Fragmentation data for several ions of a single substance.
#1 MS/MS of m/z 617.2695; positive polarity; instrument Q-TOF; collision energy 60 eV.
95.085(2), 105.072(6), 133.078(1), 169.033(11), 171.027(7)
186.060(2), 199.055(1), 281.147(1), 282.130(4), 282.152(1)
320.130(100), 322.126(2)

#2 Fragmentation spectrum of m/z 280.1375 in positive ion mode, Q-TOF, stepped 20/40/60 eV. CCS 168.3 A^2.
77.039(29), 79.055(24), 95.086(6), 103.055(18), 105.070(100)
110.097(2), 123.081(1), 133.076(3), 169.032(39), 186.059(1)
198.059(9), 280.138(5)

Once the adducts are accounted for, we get 297.1401 from 617.2695 as [2M+Na]+, 297.1408 from 280.1375 as [M+H-H2O]+.
- State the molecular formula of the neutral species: C15H23NO3S
- Major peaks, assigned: from the [M+H-H2O]+ precursor, 169.032 C8H9O2S+; 105.070 C8H9+; 103.055 C8H7+; 79.055 C6H7+; 77.039 C6H5+
- Please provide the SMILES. Cc1ccc(S(=O)(=O)NC2CCCCCC2O)c(C)c1
